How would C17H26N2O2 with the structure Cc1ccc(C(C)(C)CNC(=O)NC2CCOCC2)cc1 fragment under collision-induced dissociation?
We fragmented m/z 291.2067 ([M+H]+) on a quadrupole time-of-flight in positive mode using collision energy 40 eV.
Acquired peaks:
(67.0555 3.4%) (77.0393 2.3%) (85.0657 37.4%) (91.0547 2.9%) (98.0608 3.7%) (102.0922 47.6%) (103.0547 3.3%) (105.0707 100.0%) (119.0493 5.9%) (119.0861 12.0%) (145.1016 2.4%) (147.1181 6.6%) (190.1239 5.5%).
